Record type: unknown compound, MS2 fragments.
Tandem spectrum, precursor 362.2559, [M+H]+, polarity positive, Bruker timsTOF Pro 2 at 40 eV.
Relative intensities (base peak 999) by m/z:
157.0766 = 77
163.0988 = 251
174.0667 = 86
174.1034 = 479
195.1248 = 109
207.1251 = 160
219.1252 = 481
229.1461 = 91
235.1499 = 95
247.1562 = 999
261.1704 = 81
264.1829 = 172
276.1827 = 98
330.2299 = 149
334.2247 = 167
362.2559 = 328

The [M+H]+ assignment implies a neutral mass of 362.2559 - 1.0073 = 361.2486 Da.
We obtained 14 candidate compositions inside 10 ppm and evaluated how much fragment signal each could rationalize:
C19H31N5O2 +2.3 ppm, 95%
C19H39NOS2 +3.6 ppm, 69%
C14H32ClN9 +4.7 ppm, 65%
C18H35NO6 +6.1 ppm, 48%
C17H30F3N5 +9.1 ppm, 44%
In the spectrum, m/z 174.0667 is attributed to C9H8N3O+ from C19H31N5O2, which C19H39NOS2 cannot reproduce.
Most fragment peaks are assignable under C19H31N5O2, so it is kept (+2.3 ppm, RDBE 7).
Going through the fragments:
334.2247 C17H28N5O2+, loss of ethylene (C2H4)
330.2299 C18H28N5O+, loss of methanol (CH4O)
264.1829 C13H22N5O+, loss of C6H10O
247.1562 C13H19N4O+, loss of C6H13NO
219.1252 C11H15N4O+, loss of C8H17NO
207.1251 C10H15N4O+, loss of C9H17NO
195.1248 C9H15N4O+, loss of C10H17NO
174.1034 C10H12N3+, loss of C9H20N2O2
163.0988 C8H11N4+, loss of C11H21NO2
Here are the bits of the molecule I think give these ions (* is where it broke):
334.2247 *C(CN(*)c1nc(C(=O)N(C)C)nc(C)c1C)NCC1CC(OC)C1
330.2299 *C1CC(CNC2CCN(c3nc(C(=O)N(C)C)nc(C)c3C)C2)C1
264.1829 *NC1CCN(c2nc(C(=O)N(C)C)nc(C)c2C)C1
247.1562 *C1CCN(c2nc(C(=O)N(C)C)nc(C)c2C)C1
Verdict: C1(CNC2CCN(c3nc(C(=O)N(C)C)nc(C)c3C)C2)CC(OC)C1 (formula C19H31N5O2).
